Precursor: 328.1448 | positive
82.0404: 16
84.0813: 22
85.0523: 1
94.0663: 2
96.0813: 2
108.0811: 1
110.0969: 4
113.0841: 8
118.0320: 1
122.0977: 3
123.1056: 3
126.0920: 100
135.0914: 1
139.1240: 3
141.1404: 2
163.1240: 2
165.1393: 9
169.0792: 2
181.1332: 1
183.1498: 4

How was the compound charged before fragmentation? [M+H]+. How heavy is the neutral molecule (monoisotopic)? 327.1365. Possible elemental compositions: C13H27ClNO4P (+2.8 ppm), C13H21N5O3S (+3.1 ppm), C12H20F3N3O4 (-9.4 ppm); 41 CHNOPSFCl formulas within 10 ppm. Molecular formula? C13H21N5O3S. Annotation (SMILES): CC(=O)N(CC1CCCN1S(=O)(=O)c1cnnn1C)C1CC1. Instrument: Bruker timsTOF Pro 2. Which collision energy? 40 eV. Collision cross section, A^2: 168.8.
